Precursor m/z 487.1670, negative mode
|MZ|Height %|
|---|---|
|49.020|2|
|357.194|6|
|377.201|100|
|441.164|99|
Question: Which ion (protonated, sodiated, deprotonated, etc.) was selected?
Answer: [M+HCOO]-
Question: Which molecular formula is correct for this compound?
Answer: C19H27FN4O5S
Question: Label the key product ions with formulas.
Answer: 441.164 C19H26FN4O5S-, 377.201 C19H26FN4O3-
Question: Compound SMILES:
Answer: CN1c2cc(F)c(NC(=O)C3CCCN(C(=O)OC(C)(C)C)C3)cc2N(C)S1(=O)=O
Question: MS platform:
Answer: Orbitrap ID-X
Question: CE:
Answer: NCE 15%
